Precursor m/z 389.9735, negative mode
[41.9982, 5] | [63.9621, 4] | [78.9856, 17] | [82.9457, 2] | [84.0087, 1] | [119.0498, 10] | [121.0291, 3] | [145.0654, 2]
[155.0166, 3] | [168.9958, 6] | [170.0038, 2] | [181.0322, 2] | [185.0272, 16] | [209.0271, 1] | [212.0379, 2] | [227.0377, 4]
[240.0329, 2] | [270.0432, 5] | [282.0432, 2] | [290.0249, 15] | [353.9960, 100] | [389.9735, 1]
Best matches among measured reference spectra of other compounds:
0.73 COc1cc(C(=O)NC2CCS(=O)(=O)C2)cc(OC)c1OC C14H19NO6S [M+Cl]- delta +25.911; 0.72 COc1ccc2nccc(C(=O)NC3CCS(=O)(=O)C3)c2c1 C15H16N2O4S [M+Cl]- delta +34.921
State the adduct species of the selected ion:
[M+Cl]-
Possible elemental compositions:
C8H5ClF3N7O4 (-0.7 ppm), C12H8ClFN5O3P (+1.0 ppm), C10H8ClF6NO4 (-1.4 ppm), C11H15ClNO6PS (-1.5 ppm), C12H15Cl2NO5S (-2.0 ppm); 61 CHNOPSFCl formulas within 5 ppm
Neutral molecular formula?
C12H15Cl2NO5S
Neutral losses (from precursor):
ClH (hydrogen chloride) to 353.9960
Which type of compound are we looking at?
Benzenesulfonyl compounds
Which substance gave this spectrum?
thiamphenicol
Q: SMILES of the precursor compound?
CS(=O)(=O)c1ccc(C(O)C(CO)NC(=O)C(Cl)Cl)cc1
MS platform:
Orbitrap ID-X, MSn scans merged into one pseudo-MS2
CE:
NCE 15/20/40/60 merged
